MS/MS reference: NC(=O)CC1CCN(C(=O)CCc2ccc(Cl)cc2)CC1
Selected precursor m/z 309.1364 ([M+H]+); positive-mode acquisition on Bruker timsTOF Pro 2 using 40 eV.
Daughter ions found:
"m/z","Int."
"82.066","567"
"83.050","95"
"84.082","23"
"103.055","109"
"125.016","504"
"126.092","999"
"139.032","379"
"143.119","225"
